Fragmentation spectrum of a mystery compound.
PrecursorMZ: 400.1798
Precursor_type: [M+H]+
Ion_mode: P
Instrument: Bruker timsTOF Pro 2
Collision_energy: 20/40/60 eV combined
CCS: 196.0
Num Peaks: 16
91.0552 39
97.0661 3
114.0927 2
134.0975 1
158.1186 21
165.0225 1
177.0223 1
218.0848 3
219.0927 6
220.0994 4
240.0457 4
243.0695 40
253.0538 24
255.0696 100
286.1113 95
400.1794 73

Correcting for [M+H]+, the parent compound comes out at 400.1798 - 1.0073 = 399.1725 Da.
Mass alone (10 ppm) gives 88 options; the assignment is C22H26ClN3O2, error +2.9 ppm, RDBE 11.
Product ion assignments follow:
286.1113 C16H17ClN3+, loss of C6H10O2
255.0696 C15H12ClN2+, loss of C7H15NO2
253.0538 C15H10ClN2+, loss of C7H17NO2
243.0695 C14H12ClN2+, loss of C8H15NO2
91.0552 C7H7+, loss of C15H20ClN3O2; benzyl/tropylium
Fragment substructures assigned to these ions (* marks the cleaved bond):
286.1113 *N(C)Cc1nc2cc(Cl)ccc2n1Cc1ccccc1
255.0696 *Cc1nc2cc(Cl)ccc2n1Cc1ccccc1
253.0538 *Cc1nc2cc(Cl)ccc2n1Cc1ccccc1
243.0695 *c1nc2cc(Cl)ccc2n1Cc1ccccc1
Solution: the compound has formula C22H26ClN3O2 and SMILES CN(Cc1nc2cc(Cl)ccc2n1Cc1ccccc1)C1(CO)CCOCC1.
